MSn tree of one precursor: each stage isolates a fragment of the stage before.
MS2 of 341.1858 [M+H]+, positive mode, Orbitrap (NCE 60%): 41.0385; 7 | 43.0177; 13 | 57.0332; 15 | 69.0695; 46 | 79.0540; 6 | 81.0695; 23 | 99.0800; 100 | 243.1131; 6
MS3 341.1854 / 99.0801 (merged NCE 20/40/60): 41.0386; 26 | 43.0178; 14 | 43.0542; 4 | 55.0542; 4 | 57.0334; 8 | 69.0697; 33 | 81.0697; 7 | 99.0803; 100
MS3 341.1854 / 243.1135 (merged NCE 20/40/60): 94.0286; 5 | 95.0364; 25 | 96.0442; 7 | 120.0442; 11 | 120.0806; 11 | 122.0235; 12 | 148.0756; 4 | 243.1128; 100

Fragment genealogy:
C20H25N2O3+, minus C14H14N2O2 gives C6H11O+
C20H25N2O3+, minus C6H10O gives C14H15N2O2+
1. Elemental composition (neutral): C20H24N2O3
2. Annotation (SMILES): CCN(C(=O)c1ccnc(OCC2CCOCC2)c1)c1ccccc1
